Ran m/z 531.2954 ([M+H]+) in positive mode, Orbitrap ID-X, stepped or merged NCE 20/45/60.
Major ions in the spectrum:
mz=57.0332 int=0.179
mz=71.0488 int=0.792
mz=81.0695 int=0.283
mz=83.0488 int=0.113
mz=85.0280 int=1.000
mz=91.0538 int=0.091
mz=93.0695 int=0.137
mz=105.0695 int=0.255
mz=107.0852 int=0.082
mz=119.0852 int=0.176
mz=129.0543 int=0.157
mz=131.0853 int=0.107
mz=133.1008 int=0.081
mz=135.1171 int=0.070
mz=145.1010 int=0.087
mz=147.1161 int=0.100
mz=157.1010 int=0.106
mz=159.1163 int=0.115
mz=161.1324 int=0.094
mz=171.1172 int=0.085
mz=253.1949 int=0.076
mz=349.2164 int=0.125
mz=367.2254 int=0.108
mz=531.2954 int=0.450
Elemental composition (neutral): C30H42O8
Elucidated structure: CC1OC(OC2C=C3CCC4C(CCC5(C)C(c6ccc(=O)oc6)CCC45O)C3(C)CC2)C(O)C(O)C1O
What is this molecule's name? proscillaridin
Which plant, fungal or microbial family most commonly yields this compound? Hyacinthaceae
